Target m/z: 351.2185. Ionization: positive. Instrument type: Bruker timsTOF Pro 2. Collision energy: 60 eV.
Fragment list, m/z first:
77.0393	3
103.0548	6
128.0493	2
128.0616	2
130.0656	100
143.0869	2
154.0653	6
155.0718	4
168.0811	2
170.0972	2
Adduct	[M+H]+
Neutral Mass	350.2107
Precursor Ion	C21H27N4O+
Fragments	155.0718 C11H9N+; 154.0653 C11H8N+; 130.0656 C9H8N+
Diagnostic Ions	77.0393 = phenyl
Formula	C21H26N4O
Rdbe	11
Groups	tertiary amine, benzene ring, pyridine, indole, pyrrolidine
Smiles	N1(Cc2cccc3[nH]ccc23)CCC(Oc2ccnc(CN(C)C)c2)C1
